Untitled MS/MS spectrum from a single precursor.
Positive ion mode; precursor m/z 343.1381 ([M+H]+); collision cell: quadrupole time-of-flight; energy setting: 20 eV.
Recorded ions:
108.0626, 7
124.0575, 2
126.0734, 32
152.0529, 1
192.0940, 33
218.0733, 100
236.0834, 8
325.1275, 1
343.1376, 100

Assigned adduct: [M+H]+. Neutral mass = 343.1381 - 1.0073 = 342.1308 Da.
Mass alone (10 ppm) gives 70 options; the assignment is C15H17F3N4O2, error +1.4 ppm, RDBE 8.
So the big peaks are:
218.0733 C8H10F2N3O2+, loss of C7H8FN
126.0734 C4H10F2NO+, loss of C11H8FN3O
108.0626 C4H8F2N+, loss of C11H10FN3O2
Fragment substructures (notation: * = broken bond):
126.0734 *N(CCO)CC(F)F
108.0626 *CCN(*)CC(F)F
Solution: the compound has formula C15H17F3N4O2 and SMILES Cc1cc(NC(=O)N(CCO)CC(F)F)nn1-c1cccc(F)c1.
